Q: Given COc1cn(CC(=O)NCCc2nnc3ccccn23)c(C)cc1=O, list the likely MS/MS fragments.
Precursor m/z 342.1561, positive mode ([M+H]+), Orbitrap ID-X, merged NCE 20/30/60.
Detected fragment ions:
MAJOR [30-100%]: 152.0706 [C8H10NO2+]; 180.0654 [C9H10NO3+]
MODERATE [5-30%]: 203.0927 [C10H11N4O+]
MINOR [0-5%]: 122.0599 [C7H8NO+]; 146.0712 [C8H8N3+]; 342.1553 [C17H20N5O3+]
